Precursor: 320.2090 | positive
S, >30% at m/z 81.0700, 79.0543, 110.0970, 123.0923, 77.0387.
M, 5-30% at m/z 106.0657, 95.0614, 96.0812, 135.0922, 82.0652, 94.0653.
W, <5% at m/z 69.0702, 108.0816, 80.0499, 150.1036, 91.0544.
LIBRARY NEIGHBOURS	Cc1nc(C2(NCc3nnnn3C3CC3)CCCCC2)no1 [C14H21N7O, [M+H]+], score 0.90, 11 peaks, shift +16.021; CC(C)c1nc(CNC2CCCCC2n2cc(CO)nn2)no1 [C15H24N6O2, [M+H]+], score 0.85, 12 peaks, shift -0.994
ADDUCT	[M+H]+
FORMULA	C16H25N5O2
PRECURSOR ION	C16H26N5O2+
FRAGMENTS	135.0922 C8H11N2+; 123.0923 C7H11N2+; 110.0970 C7H12N+; 96.0812 C6H10N+; 95.0614 C5H7N2+; 81.0700 C6H9+; 79.0543 C6H7+; 77.0387 C6H5+
SMILES	Cc1nc(C2(NCc3noc(C(C)(C)C)n3)CCCCC2)no1
INSTRUMENT	Bruker timsTOF Pro 2
COLLISION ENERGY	60 eV
CCS	182.7
